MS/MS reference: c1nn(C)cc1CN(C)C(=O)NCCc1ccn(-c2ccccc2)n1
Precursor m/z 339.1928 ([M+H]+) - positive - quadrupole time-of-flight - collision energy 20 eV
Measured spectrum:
95.061 : 100% C5H7N2+; 214.098 : 34% C12H12N3O+; 308.151 : 14% C17H18N5O+; 282.172 : 11%; 126.103 : 9% C6H12N3+; 200.119 : 5%; 339.194 : 4% C18H23N6O+; 226.098 : 2% C13H12N3O+
